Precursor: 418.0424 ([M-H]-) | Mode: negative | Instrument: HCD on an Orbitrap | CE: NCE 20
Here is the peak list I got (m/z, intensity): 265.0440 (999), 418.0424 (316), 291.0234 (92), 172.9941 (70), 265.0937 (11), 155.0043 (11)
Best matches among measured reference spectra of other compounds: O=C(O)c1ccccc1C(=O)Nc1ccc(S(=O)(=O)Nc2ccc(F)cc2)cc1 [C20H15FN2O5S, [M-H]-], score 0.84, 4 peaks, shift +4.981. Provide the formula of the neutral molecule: C19H15ClFN3O3S. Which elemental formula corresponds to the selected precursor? C19H14ClFN3O3S-. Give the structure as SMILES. O=C(Nc1ccc(Cl)cc1)Nc1ccc(S(=O)(=O)Nc2ccc(F)cc2)cc1.
